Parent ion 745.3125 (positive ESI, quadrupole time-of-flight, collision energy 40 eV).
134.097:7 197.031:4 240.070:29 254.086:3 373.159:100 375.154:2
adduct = [2M+H]+
formula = C20H24N2O3S
groups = amide; sulfone; tertiary amine; benzene ring; piperazine
smiles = O=C(c1ccc(CS(C)(=O)=O)cc1)N1CCN(C)CC1c1ccccc1
name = 1-[4-(methanesulfonylmethyl)benzoyl]-4-methyl-2-phenylpiperazine
